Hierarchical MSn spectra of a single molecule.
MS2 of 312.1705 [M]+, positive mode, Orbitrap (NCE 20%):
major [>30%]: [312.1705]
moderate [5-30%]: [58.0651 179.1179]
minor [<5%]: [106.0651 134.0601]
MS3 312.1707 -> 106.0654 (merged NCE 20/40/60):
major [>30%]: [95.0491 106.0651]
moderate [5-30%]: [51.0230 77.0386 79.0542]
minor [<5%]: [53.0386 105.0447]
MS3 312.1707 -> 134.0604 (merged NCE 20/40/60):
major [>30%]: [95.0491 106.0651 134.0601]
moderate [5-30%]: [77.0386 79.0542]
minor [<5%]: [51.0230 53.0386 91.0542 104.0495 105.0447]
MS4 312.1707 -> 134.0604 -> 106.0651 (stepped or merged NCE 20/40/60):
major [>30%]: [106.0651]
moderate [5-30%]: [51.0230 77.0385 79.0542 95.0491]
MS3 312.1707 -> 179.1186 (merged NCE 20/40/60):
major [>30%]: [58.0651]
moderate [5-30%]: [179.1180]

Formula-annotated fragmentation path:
C18H22N3O2+ -(C11H14N2O2)-> C7H8N+
C18H22N3O2+ -(C10H14N2O)-> C8H8NO+ -(CO)-> C7H8N+
C18H22N3O2+ -(C8H7NO)-> C10H15N2O+
Chemical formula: C18H22N3O2+
State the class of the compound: Amino acids, peptides, and analogues
Best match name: Carcainium
Structure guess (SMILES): C[N+](C)(CC(=O)Nc1ccccc1)CC(=O)Nc1ccccc1
